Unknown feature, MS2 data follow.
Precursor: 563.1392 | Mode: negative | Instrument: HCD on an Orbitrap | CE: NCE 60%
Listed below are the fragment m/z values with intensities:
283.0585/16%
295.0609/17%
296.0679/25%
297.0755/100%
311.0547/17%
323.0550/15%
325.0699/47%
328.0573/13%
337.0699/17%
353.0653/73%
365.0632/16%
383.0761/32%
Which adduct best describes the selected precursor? [M-H]-. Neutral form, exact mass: 564.1479. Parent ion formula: C26H27O14-. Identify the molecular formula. C26H28O14. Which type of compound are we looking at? Phenylpropanoids and polyketides > Flavonoids > Flavonoid glycosides. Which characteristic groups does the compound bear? phenol; alcohol; benzene ring. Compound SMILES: O=c1cc(-c2ccc(O)cc2)oc2c(C3OC(CO)C(O)C(O)C3O)c(O)c(C3OCC(O)C(O)C3O)c(O)c12. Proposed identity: isoschaftoside.
